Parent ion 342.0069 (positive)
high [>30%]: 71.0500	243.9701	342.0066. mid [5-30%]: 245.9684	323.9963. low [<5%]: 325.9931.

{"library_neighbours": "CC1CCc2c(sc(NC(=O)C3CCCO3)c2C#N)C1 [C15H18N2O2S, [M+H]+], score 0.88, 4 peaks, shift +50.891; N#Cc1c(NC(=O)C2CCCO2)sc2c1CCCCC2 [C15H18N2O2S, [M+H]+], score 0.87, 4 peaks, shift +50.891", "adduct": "[M+H]+", "formula": "C10H11BrF3N3O2", "smiles": "O=C(Nc1nn(CC(F)(F)F)cc1Br)C1CCCO1", "instrument": "Bruker timsTOF Pro 2", "collision_energy": "20 eV", "ccs": "159.8"}
